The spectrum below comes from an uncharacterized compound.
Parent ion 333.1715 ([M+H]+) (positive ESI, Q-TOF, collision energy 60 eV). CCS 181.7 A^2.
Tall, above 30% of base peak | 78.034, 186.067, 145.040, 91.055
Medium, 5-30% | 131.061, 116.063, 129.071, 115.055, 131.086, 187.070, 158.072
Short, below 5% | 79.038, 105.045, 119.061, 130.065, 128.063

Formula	C20H20N4O
Smiles	Cc1c(C(=O)N2CCc3ccccc3C2C)cnn1-c1ccccn1
